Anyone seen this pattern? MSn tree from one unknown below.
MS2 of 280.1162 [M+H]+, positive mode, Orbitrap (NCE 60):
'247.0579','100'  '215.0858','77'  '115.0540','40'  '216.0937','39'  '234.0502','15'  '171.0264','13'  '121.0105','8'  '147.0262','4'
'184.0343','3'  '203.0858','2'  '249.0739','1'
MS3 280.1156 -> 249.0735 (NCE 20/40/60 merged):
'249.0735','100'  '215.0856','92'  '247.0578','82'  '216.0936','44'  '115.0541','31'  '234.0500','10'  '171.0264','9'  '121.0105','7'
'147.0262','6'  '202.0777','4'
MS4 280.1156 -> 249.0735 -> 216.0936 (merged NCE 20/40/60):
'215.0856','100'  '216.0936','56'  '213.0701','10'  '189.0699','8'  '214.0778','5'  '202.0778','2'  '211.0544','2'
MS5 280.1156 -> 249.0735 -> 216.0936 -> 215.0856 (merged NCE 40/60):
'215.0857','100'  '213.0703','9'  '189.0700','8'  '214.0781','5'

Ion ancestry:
C18H18NS+ -(CH5N)-> C17H13S+ -(HS)-> C17H12+ -(H)-> C17H11+
Which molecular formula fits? C18H17NS. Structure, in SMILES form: c12ccccc1cccc2Sc1ccccc1CNC. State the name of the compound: IFN alpha-IFNAR-IN-1.
